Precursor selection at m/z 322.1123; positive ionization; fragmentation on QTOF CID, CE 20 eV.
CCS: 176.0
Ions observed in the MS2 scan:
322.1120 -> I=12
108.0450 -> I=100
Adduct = [M+H]+
Candidate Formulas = C16H17ClFN3O (+1.9 ppm), C19H16ClN3 (+5.4 ppm), C13H23NO4S2 (-5.7 ppm), C12H23Cl2F2NO2 (-7.4 ppm); 50 CHNOPSFCl formulas within 10 ppm
Formula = C16H17ClFN3O
Precursor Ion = C16H18ClFN3O+
Fragments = 108.0450 C6H6NO+
Smiles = c1cc(C(=O)NC2CCN(c3ccc(F)c(Cl)c3)C2)c(C)[nH]1
